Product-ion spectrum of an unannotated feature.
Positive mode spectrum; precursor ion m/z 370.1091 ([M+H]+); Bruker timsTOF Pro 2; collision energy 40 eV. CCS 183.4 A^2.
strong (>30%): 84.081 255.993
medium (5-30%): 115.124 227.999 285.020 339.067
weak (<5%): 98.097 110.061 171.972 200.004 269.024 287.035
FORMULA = C17H21Cl2N3O2
SMILES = CNC1CCCN(C(=O)C2CCN(c3cc(Cl)ccc3Cl)C2=O)C1
